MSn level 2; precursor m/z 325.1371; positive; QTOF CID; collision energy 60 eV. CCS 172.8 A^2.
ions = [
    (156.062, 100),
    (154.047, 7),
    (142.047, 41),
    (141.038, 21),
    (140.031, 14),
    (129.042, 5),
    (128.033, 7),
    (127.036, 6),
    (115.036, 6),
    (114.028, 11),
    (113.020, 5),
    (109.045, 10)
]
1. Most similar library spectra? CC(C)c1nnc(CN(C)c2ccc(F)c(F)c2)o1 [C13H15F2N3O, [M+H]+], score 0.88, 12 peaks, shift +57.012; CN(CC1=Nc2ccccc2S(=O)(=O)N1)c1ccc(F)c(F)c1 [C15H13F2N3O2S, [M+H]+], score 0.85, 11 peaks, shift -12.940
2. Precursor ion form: [M+H]+
3. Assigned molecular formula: C16H18F2N2O3
4. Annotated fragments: 156.062 C8H8F2N+; 154.047 C8H6F2N+; 142.047 C7H6F2N+; 141.038 C7H5F2N+; 140.031 C7H4F2N+; 127.036 C7H5F2+; 115.036 C6H5F2+; 114.028 C6H4F2+
5. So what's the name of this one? 3-[(3,4-difluorophenyl)({4H,6H,7H-pyrano[3,4-d][1,2]oxazol-3-yl}methyl)amino]propan-1-ol
6. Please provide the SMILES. OCCCN(Cc1noc2c1COCC2)c1ccc(F)c(F)c1
